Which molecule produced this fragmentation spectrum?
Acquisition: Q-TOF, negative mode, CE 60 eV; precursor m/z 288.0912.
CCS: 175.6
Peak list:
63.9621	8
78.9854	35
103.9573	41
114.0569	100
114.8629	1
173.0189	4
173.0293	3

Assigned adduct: [M-H]-. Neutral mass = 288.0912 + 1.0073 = 289.0985 Da.
At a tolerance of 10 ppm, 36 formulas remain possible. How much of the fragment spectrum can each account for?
C12H19NO5S +0.3 ppm, 98%
C10H21F2NO2S2 +1.0 ppm, 96%
C7H20ClN5O3S +3.2 ppm, 96%
C9H20FNO6S -3.7 ppm, 98%
C8H15N7O3S +9.6 ppm, 98%
NOTE: C12H19NO5S and C8H15N7O3S tie on coverage -> reporting C12H19NO5S (+0.3 ppm, RDBE 4)
Observed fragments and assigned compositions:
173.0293 C7H9O3S-, loss of C5H9NO2
114.0569 C5H8NO2-, loss of C7H10O3S
103.9573 C2O3S-, loss of C10H18NO2
78.9854 CH3O2S-, loss of C11H15NO3
63.9621 O2S-, loss of C12H18NO3
Best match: C1CCC(S(=O)(=O)CC(=O)N2CCC(C(=O)O)C2)C1 [C12H19NO5S]
